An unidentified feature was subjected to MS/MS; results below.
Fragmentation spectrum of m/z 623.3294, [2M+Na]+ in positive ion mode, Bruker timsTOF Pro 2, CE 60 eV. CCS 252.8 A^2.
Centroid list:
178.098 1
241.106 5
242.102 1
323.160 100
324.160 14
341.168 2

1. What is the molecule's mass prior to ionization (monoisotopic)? 300.1699
2. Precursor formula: C30H40N12NaO2+
3. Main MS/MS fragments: 323.160 C15H20N6NaO+; 241.106 C11H14N4NaO+
4. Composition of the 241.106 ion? C11H14N4NaO+
5. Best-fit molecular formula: C15H20N6O
6. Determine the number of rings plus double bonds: 9
7. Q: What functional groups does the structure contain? amide; piperazine; pyrazole; pyrimidine
8. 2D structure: Cc1cnn(CCC(=O)N2CCN(c3ncccn3)CC2)c1
